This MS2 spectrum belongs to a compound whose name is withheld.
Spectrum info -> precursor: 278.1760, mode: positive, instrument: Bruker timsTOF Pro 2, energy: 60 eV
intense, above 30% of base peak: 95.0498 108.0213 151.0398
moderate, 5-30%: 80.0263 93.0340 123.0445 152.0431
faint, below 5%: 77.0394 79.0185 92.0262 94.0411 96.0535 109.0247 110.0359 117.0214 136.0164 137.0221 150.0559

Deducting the [M+H]+ adduct from the precursor gives 278.1760 - 1.0073 = 277.1687 Da.
Q: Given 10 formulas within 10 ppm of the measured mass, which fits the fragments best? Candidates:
C13H24FNO4 -0.8 ppm, 88%
C9H23N7OS +0.9 ppm, 90%
C16H23NO3 +3.4 ppm, 95%
C11H24ClN5O +6.4 ppm, 65%
C10H24N5O2P +7.1 ppm, 87%
Looks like C16H23NO3 is the answer: fragments fit, +3.4 ppm, RDBE 6.
Which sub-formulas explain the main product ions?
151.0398 C8H7O3+, loss of C8H17N
123.0445 C7H7O2+, loss of C9H17NO
95.0498 C6H7O+, loss of C10H17NO2
93.0340 C6H5O+, loss of C10H19NO2
80.0263 C5H4O+, loss of C11H20NO2
Candidate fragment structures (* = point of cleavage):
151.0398 *Oc1cc(OC)ccc1C(*)=O
123.0445 *Oc1cc(OC)ccc1*
Note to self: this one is COc1ccc(C(=O)NCC2CC2)c(OCC(C)C)c1, C16H23NO3.
Isomeric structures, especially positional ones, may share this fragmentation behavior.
